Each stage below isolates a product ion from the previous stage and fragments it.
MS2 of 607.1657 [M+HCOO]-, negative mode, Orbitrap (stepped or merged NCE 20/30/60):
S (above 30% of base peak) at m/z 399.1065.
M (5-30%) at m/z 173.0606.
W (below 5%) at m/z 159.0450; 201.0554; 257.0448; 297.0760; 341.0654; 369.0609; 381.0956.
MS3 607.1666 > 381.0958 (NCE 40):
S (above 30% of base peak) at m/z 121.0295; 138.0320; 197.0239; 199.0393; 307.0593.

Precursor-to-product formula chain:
C28H31O15- -(C7H14O8)-> C21H17O7-
1. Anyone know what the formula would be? C27H30O13
2. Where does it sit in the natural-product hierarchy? Shikimates and Phenylpropanoids; Lignans; Arylnaphthalene and aryltetralin lignans
3. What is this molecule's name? alpha-peltatin-beta-D-glucoside
4. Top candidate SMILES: COc1cc(C2c3cc4c(c(OC5OC(CO)C(O)C(O)C5O)c3CC3COC(=O)C32)OCO4)cc(OC)c1O
